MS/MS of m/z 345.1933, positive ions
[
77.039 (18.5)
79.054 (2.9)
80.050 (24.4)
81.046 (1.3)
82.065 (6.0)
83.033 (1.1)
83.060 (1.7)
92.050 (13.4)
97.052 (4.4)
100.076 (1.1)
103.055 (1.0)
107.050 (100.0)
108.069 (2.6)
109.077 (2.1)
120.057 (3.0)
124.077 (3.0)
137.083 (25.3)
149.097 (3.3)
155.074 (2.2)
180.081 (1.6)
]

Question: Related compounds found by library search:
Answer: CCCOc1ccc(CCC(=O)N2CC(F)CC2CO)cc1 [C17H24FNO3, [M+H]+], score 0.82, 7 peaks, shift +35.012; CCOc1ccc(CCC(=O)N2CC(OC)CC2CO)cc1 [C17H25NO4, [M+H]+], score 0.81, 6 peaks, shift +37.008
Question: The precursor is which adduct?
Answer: [M+H]+
Question: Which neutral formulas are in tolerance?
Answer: C11H30ClN6O2P (+1.1 ppm), C18H24N4O3 (+3.4 ppm), C10H29ClN8OS (-3.9 ppm), C18H32O2S2 (+4.8 ppm); 42 CHNOPSFCl formulas within 10 ppm
Question: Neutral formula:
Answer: C18H24N4O3
Question: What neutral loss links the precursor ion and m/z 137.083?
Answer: C12H16O3
Question: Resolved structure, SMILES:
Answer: COC1CN(C(=O)Cc2cccc(OC(C)C)c2)CC1c1c[nH]nn1
Question: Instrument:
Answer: Bruker timsTOF Pro 2
Question: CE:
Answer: 60 eV
Question: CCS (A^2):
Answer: 189.7
